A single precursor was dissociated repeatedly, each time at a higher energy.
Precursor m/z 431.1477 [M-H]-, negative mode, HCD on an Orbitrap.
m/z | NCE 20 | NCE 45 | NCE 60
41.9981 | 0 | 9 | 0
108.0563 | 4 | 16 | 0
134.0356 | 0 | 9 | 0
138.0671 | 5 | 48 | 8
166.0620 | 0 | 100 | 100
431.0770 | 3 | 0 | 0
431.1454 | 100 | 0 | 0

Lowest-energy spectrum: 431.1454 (C22H19N6O4-) on top. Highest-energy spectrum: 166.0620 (C7H8N3O2-) on top.
Proposed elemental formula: C22H20N6O4. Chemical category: Ethers. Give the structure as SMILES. Cc1cnc(NC(=O)c2cc(Oc3cnc(C(=O)N(C)C)nc3)c3cc(C)oc3c2)cn1.
